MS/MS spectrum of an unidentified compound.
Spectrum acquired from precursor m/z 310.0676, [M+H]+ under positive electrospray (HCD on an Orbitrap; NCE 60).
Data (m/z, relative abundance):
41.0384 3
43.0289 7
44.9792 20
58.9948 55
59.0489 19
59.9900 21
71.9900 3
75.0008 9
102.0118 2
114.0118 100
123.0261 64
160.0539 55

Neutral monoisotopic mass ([M+H]+): 310.0676 - 1.0073 = 309.0603 Da
Filtering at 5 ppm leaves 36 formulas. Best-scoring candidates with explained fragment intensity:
C13H15N3O2S2 -0.8 ppm, 100%
C10H13F2N3O4S +2.7 ppm, 100%
C10H16FN3O3S2 -4.5 ppm, 100%
Tie-break: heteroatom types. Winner C13H15N3O2S2 (-0.8 ppm, RDBE 8); runner-up C10H13F2N3O4S needs more element kinds.
What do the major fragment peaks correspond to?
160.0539 C5H10N3OS+, loss of C8H6OS
123.0261 C7H7S+, loss of C6H9N3O2S
114.0118 C3H4N3S+, loss of C10H12O2S
59.9900 CH2NS+, loss of C12H14N2O2S
59.0489 C3H7O+, loss of C10H9N3OS2
58.9948 C2H3S+, loss of C11H13N3O2S
44.9792 CHS+, loss of C12H15N3O2S
Assign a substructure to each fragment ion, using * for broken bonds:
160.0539 *Nc1nnc(COCC)s1
123.0261 *CSc1ccccc1
114.0118 *Cc1nnc(N*)s1
59.0489 *COCC
Assigned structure CCOCc1nnc(NC(=O)CSc2ccccc2)s1; molecular formula C13H15N3O2S2.
Isomeric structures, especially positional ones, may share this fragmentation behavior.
